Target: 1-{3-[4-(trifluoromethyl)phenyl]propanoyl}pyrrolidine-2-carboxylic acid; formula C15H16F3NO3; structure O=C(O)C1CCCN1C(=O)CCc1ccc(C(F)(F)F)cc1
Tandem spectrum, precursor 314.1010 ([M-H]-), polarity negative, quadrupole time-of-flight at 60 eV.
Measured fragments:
111.0227 3 C9H3-
113.0386 4 C9H5-
114.0556 100 C5H8NO2-
131.0302 4 C9H4F-
133.0462 2 C9H6F-
141.0340 4 C10H5O-
145.0268 15 C7H4F3-
151.0351 3 C9H5F2-
CCS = 242.5
